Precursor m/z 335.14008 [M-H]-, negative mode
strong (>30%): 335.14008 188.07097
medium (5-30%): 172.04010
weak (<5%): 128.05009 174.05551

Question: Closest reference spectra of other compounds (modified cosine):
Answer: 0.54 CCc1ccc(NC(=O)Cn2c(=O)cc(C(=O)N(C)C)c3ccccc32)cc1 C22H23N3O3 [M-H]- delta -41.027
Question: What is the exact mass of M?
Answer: 336.1474
Question: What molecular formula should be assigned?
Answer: C20H20N2O3
Question: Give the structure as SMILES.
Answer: COC(=O)c1cn(CC(=O)Nc2cccc(C)c2C)c2ccccc12
Question: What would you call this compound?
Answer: methyl1-[2-(2,3-dimethylanilino)-2-oxoethyl]-1H-indole-3-carboxylate
Question: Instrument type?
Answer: Orbitrap ID-X
Question: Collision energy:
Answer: 20% (normalized)
